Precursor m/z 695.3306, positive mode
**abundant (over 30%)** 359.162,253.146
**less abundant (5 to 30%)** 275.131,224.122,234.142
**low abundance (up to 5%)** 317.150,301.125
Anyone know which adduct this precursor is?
[2M+Na]+
Monoisotopic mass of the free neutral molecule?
336.1710
Identify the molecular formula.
C15H21FN6O2
State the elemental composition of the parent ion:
C30H42F2N12NaO4+
What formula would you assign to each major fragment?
317.150 C13H19FN6NaO+; 253.146 C12H18FN4O+
Write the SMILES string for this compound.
CCc1cc(C(=O)NCC2CC(F)CN2Cc2noc(C)n2)[nH]n1
MS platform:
Bruker timsTOF Pro 2
Energy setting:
40 eV
CCS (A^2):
241.3
